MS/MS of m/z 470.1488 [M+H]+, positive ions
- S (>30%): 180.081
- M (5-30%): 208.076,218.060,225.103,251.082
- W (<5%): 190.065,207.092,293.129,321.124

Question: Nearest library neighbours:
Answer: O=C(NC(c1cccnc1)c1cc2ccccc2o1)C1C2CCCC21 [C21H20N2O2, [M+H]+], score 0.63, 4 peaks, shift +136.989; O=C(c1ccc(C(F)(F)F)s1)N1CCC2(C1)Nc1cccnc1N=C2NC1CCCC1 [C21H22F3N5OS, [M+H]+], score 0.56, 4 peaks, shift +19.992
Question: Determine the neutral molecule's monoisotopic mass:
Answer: 469.1425
Question: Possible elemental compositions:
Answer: C26H23F3NO2P (-0.7 ppm), C22H20F5N3O3 (-2.0 ppm), C16H25ClF5N3O5 (+2.6 ppm); 148 CHNOPSFCl formulas within 5 ppm
Question: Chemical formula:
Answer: C22H20F5N3O3
Question: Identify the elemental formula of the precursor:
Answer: C22H21F5N3O3+
Question: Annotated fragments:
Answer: 321.124 C19H17N2O3+, 251.082 C15H11N2O2+, 218.060 C15H8NO+, 208.076 C14H10NO+, 207.092 C14H11N2+, 190.065 C14H8N+, 180.081 C13H10N+
Question: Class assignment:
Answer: Dibenzazepines
Question: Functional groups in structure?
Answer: amide, lactam, benzene ring, trifluoromethyl
Question: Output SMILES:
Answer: CC(C)(C(=O)NCC(F)(F)C(F)(F)F)C(=O)NC1C(=O)Nc2ccccc2-c2ccccc21
Question: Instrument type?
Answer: Orbitrap ID-X
Question: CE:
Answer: NCE 30%
